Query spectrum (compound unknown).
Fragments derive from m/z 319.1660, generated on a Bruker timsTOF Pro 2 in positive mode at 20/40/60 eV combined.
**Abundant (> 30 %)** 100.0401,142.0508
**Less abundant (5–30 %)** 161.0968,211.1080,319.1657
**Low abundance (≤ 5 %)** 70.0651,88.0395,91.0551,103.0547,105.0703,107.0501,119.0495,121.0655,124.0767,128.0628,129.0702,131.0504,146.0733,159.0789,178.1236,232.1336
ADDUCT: [M+H]+
FORMULA: C17H22N2O4
SMILES: COc1ccc(C2CCCN2C(=O)CCN2CCOC2=O)cc1
